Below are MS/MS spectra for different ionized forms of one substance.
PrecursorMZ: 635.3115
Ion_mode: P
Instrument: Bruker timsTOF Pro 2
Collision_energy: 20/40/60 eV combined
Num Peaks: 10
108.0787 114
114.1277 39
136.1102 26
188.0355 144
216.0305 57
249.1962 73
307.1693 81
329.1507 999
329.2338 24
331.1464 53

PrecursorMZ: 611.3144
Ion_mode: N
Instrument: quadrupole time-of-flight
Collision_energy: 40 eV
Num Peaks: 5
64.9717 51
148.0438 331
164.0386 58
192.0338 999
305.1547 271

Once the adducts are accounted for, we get 306.1611 from 635.3115 as [2M+Na]+; 306.1608 from 611.3144 as [2M-H]-.
FORMULA	C13H26N2O4S
FRAGMENTS	from the [2M+Na]+ precursor, 329.1507 C13H26N2NaO4S+; 216.0305 C6H11NNaO4S+; 188.0355 C5H11NNaO3S+; 114.1277 C7H16N+; 108.0787 C5H11NNa+
SMILES	CCC(C)C(NS(=O)(=O)N(C)C1CCCCC1)C(=O)O
NAME	(2S,3S)-2-{[cyclohexyl(methyl)sulfamoyl]amino}-3-methylpentanoic acid
